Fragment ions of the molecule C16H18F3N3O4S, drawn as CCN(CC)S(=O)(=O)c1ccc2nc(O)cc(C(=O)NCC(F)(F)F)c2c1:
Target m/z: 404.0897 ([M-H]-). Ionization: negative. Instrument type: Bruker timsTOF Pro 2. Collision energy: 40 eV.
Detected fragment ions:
major [over 30%]	144.0454 [C9H6NO-]; 251.0500 [C11H11N2O3S-]; 268.0468; 279.0805 [C13H15N2O3S-]
moderate [5 to 30%]	103.9952 [C3F2NO-]; 136.0444 [C4H10NO2S-]; 142.0298 [C9H4NO-]; 143.0378; 159.0323; 206.9995; 208.0073 [C9H6NO3S-]; 251.0869
minor [up to 5%]	179.0039; 228.0341; 364.0775 [C16H15FN3O4S-]; 404.0906 [C16H17F3N3O4S-]
CCS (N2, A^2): 195.9
